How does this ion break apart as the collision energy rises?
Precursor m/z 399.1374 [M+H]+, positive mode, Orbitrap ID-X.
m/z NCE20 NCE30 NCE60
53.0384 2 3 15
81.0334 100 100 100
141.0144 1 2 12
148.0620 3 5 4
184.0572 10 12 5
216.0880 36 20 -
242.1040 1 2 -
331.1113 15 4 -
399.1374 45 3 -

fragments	331.1113 C15H13F2N6O+, 216.0880 C10H10N5O+, 184.0572 C9H8F2NO+, 141.0144 C7H3F2O+, 81.0334 C5H5O+, 53.0384 C4H5+
formula	C19H16F2N6O2
smiles	O=C(NCCn1ncc2c(NCc3ccco3)ncnc21)c1ccc(F)cc1F
